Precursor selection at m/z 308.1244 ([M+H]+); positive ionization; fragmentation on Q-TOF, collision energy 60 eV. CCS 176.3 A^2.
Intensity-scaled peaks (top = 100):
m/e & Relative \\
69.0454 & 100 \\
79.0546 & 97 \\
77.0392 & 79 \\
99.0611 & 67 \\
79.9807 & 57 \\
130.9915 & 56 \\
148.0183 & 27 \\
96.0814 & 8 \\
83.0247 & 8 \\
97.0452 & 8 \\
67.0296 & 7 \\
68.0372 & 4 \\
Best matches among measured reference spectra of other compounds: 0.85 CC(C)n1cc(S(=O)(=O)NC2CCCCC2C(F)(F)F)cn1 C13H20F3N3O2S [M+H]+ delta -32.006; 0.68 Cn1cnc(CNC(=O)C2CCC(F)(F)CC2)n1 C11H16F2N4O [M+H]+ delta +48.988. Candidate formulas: C12H19F2N3O2S (+1.7 ppm), C15H21N3S2 (-1.8 ppm), C13H20F2NO3P (+7.3 ppm), C9H21Cl2F2N5 (+9.5 ppm); 37 CHNOPSFCl formulas within 10 ppm. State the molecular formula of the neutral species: C12H19F2N3O2S. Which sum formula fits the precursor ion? C12H20F2N3O2S+. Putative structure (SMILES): CC(C)n1cc(S(=O)(=O)NC2CCC(F)(F)CC2)cn1. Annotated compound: N-(4,4-difluorocyclohexyl)-1-(propan-2-yl)-1H-pyrazole-4-sulfonamide.
